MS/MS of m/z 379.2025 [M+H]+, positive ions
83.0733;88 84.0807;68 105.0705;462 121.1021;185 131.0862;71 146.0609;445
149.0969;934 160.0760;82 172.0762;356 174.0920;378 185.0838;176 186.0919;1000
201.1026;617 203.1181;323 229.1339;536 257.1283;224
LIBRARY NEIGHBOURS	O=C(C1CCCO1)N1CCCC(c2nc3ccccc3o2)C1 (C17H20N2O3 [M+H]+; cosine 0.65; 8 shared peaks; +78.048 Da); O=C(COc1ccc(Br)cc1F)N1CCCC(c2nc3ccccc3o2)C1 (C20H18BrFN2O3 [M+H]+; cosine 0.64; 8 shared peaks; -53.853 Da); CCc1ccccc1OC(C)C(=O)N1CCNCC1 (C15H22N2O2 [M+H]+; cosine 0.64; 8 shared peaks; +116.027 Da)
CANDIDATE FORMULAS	C20H33ClF2S (-1.9 ppm), C23H26N2O3 (+2.3 ppm), C28H26O (-8.3 ppm); 62 CHNOPSFCl formulas within 10 ppm
FORMULA	C23H26N2O3
SMILES	Cc1cccc(OC(C)C(=O)N2CCCC(c3nc4ccccc4o3)C2)c1C
INSTRUMENT	Bruker timsTOF Pro 2
COLLISION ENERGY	40 eV
CCS	186.1
